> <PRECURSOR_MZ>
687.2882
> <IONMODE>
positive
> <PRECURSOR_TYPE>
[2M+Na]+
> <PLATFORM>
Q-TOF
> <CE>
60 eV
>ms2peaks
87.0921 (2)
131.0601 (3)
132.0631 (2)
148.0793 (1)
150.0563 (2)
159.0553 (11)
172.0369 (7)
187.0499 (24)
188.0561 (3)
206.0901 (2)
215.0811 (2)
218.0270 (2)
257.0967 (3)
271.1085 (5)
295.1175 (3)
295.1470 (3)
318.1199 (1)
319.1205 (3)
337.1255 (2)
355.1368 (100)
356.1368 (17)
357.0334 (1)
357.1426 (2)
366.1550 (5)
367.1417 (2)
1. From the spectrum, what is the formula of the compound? C16H20N4O4
2. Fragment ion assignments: 187.0499 C10H7N2O2+, 172.0369 C8H7NNaO2+, 159.0553 C9H7N2O+
3. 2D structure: Cc1noc(C2C(C)OCCN2C(=O)Cn2cccc(C)c2=O)n1
